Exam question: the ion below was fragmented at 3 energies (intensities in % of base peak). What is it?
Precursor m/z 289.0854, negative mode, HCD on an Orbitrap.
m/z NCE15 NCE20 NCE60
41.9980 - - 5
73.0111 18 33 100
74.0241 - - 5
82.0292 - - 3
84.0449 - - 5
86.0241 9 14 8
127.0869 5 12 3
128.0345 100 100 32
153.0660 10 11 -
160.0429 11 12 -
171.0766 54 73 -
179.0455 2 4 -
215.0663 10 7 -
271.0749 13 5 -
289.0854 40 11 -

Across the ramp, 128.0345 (C5H6NO3-) is the base peak at the low end and 73.0111 (C3H5S-) at the high end.
{"adduct": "[M-H]-", "formula": "C11H18N2O5S", "class": "Organic acids and derivatives / Carboxylic acids and derivatives", "smiles": "C=CCSCC(NC(=O)CCC(N)C(=O)O)C(=O)O", "name": "gamma-Glutamyl-S-allylcysteine"}
